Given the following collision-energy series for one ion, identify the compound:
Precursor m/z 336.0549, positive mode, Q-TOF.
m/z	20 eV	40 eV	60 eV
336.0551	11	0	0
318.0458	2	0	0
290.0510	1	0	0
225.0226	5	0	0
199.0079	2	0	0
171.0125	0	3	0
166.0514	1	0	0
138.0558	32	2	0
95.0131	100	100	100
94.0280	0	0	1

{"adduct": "[M+H]+", "formula": "C15H11ClFN3O3", "smiles": "CC(NC(=O)c1ccoc1)c1nc(-c2cccc(Cl)c2F)no1", "name": "N-{1-[3-(3-chloro-2-fluorophenyl)-1,2,4-oxadiazol-5-yl]ethyl}furan-3-carboxamide"}
